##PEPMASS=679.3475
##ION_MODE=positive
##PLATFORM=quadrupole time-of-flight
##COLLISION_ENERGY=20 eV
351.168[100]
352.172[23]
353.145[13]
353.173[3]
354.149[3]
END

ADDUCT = [2M+Na]+
FORMULA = C19H24N2O3
FRAGMENTS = 351.168 C19H24N2NaO3+
